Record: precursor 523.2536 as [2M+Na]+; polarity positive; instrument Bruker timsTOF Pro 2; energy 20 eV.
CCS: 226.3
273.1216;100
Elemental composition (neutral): C13H18N2O3.
